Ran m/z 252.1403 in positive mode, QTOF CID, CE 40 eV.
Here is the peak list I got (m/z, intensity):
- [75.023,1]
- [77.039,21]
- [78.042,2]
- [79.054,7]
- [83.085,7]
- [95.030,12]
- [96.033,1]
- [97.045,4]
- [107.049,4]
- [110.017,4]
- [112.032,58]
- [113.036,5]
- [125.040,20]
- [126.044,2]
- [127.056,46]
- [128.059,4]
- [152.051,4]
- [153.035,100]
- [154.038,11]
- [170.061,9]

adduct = [M+H]+
neutral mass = 251.1322
precursor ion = C14H19FNO2+
fragments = 170.061 C8H9FNO2+; 153.035 C8H6FO2+; 127.056 C7H8FO+; 125.040 C7H6FO+; 112.032 C6H5FO+; 95.030 C6H4F+; 79.054 C6H7+; 77.039 C6H5+
diagnostic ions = 77.039 = phenyl
formula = C14H18FNO2
rdbe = 6
groups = amide, methoxy, benzene ring, aryl fluoride
smiles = c1cc(OC)c(F)cc1C(=O)NC1CCCCC1
